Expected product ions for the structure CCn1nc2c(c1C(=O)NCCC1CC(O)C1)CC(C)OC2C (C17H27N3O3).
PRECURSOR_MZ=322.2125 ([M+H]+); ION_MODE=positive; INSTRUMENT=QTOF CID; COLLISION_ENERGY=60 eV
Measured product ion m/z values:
strong (>30%): 135.0560
medium (5-30%): 77.0398 80.0506 107.0613 109.0771 179.0824
weak (<5%): 135.0925 137.1085
CCS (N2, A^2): 184.7
